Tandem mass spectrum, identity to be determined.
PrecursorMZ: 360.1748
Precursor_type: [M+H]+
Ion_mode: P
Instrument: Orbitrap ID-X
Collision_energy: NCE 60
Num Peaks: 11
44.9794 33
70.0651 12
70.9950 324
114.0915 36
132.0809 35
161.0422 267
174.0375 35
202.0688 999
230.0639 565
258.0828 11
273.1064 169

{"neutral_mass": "359.1667", "precursor_ion": "C19H26N3O2S+", "fragments": "273.1064 C15H17N2OS+; 230.0639 C13H12NOS+; 202.0688 C12H12NS+; 174.0375 C10H8NS+; 114.0915 C6H12NO+", "neutral_losses": "C4H9NO (morpholine) to 273.1064", "formula": "C19H25N3O2S", "rdbe": "9", "groups": "amide, tertiary amine, benzene ring, morpholine, thiazole", "smiles": "CCc1ccc(-c2nc(C)c(C(=O)NCCN3CCOCC3)s2)cc1"}
